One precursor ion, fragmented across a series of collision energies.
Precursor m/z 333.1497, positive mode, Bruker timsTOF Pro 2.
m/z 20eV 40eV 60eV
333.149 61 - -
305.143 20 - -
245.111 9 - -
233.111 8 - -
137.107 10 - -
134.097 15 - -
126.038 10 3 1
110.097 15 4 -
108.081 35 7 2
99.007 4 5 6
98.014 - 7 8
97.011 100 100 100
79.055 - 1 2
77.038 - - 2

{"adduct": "[M+H]+", "fragments": "110.097 C7H12N+, 108.081 C7H10N+, 97.011 C5H5S+", "formula": "C15H20N6OS", "smiles": "O=C(Cn1cnnn1)N(Cc1ccsc1)C1CC12CCNCC2"}
